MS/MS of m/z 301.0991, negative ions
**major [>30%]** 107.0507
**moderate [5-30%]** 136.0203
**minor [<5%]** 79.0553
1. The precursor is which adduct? [M-H]-
2. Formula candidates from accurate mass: C16H15FN2O3 (-1.0 ppm), C11H18N4O4S (+5.0 ppm), C10H20ClFN2O5 (+6.3 ppm), C9H20FN2O6P (+6.9 ppm), C14H14F4N2O (+7.1 ppm); 49 CHNOPSFCl formulas within 10 ppm
3. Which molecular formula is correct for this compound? C16H15FN2O3
4. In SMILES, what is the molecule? N(C)C(=O)c1cc(NC(=O)Cc2cccc(O)c2)ccc1F
5. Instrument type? Bruker timsTOF Pro 2
6. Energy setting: 40 eV
7. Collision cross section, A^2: 162.4
